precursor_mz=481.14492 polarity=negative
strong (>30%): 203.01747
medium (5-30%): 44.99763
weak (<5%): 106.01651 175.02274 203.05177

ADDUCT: [M+HCOO]-
FORMULA: C19H19F3N6O3
GROUPS: methoxy, urea, benzene ring, pyrrolidine, trifluoromethyl
SMILES: c1ccc(OC)c(NC(=O)N2CCC(COc3ccc4nnc(C(F)(F)F)n4n3)C2)c1
INSTRUMENT: Orbitrap ID-X
COLLISION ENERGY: NCE 60
